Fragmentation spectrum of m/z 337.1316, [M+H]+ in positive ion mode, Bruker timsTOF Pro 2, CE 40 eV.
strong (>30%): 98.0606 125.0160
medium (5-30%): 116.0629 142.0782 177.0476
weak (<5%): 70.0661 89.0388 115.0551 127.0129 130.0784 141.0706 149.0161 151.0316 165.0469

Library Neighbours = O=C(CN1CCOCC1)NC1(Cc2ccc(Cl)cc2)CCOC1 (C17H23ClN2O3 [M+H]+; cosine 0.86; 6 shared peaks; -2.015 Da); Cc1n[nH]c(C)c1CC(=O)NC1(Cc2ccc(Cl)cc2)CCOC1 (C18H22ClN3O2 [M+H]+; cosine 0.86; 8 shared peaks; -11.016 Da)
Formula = C17H21ClN2O3
Fragments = 177.0476 C11H10Cl+, 142.0782 C11H10+, 125.0160 C7H6Cl+, 116.0629 C9H8+, 98.0606 C5H8NO+
Diagnostic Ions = 125.0160 = chlorobenzyl
Groups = amide; lactam; benzene ring; aryl chloride
Smiles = CN1C(=O)CCC1C(=O)NC1(Cc2ccc(Cl)cc2)CCOC1
